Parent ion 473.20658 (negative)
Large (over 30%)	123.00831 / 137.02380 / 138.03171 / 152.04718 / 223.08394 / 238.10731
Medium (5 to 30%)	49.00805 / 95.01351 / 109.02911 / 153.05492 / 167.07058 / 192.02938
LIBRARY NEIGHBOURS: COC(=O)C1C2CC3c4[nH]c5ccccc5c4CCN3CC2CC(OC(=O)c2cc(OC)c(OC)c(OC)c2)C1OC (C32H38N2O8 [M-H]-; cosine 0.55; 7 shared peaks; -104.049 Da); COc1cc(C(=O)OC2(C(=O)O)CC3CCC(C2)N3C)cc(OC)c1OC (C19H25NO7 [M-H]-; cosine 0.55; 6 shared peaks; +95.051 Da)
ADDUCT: [M-H]-
FORMULA: C28H30N2O5
PRECURSOR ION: C28H29N2O5-
FRAGMENTS: 238.10731 C12H16NO4-, 223.08394 C11H13NO4-, 167.07058 C9H11O3-, 153.05492 C8H9O3-, 152.04718 C8H8O3-
RDBE: 15
GROUPS: amide; methoxy; benzene ring; indole
SMILES: CCN(C(=O)c1cc(OC)c(OC)c(OC)c1)C(c1ccc(OC)cc1)c1c[nH]c2ccccc12
INSTRUMENT: Orbitrap ID-X, MSn scans merged into one pseudo-MS2
COLLISION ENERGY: NCE 20/30/40/60 merged
